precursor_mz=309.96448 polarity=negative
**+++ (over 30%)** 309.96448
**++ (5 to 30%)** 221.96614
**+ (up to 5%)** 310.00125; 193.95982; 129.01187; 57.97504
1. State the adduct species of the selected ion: [M-H]-
2. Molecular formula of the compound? C11H10BrN3OS
3. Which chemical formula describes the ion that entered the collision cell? C11H9BrN3OS-
4. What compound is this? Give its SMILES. CC1SC(NN=Cc2cccc(Br)c2)=NC1=O
5. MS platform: Orbitrap ID-X
6. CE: NCE 20
